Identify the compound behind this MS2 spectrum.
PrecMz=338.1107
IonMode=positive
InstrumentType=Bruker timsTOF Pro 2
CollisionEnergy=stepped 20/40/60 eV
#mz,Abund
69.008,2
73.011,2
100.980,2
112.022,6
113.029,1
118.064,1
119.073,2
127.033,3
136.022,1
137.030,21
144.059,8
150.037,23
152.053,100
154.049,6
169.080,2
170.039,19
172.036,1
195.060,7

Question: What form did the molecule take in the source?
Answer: [M+H]+
Question: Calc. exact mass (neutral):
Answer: 337.1031
Question: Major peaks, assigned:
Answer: 195.060 C9H11N2OS+, 170.039 C6H8N3OS+, 152.053 C8H10NS+, 150.037 C8H8NS+, 144.059 C5H10N3S+, 137.030 C7H7NS+, 112.022 C5H6NS+
Question: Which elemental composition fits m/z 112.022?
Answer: C5H6NS+
Question: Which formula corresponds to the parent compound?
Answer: C14H19N5OS2
Question: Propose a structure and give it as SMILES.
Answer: CCCc1nnc(NC(=O)NC(c2ncc(C)s2)C2CC2)s1
